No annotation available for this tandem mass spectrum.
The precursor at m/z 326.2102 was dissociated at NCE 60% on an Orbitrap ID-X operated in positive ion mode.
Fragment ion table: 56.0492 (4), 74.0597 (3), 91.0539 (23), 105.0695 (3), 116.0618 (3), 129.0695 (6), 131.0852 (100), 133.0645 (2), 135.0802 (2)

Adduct [M+H]+ -> M = 326.2102 - 1.0073 = 325.2029 Da
My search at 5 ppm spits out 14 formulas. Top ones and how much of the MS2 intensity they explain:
C14H24FN7O +0.9 ppm, 100%
C21H27NO2 -3.9 ppm, 100%
C17H23N7 +4.4 ppm, 96%
Result: C21H27NO2 (-3.9 ppm, RDBE 9). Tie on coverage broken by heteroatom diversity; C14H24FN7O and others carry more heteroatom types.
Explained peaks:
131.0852 C10H11+, loss of C11H17NO2
129.0695 C10H9+, loss of C11H19NO2
105.0695 C8H9+, loss of C13H19NO2
91.0539 C7H7+, loss of C14H21NO2; benzyl/tropylium
56.0492 C3H6N+, loss of C18H22O2
Likely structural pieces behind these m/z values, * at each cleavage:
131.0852 *C1CCCc2ccccc21
129.0695 *C1CCCc2ccccc21
105.0695 *c1ccccc1CC
Correct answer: CCc1ccccc1OCC(O)CNC1CCCc2ccccc21 with formula C21H27NO2
Likely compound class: Benzenoids > Tetralins
